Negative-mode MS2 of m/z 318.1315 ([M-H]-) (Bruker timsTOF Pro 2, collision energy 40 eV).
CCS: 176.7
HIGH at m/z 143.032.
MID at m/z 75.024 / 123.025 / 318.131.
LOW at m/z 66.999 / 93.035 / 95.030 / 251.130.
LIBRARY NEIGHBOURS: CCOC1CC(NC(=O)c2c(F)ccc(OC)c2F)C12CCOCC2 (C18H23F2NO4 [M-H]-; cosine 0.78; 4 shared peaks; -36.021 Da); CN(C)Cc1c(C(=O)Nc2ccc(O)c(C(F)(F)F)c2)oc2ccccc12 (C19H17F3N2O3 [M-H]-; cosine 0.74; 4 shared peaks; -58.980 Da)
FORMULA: C18H19F2NO2
PRECURSOR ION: C18H18F2NO2-
FRAGMENTS: 143.032 C7H5F2O-; 123.025 C7H4FO-; 75.024 C6H3-
GROUPS: amide, benzene ring
SMILES: c1cc(OC(F)F)ccc1C(=O)Nc1ccccc1C(C)(C)C
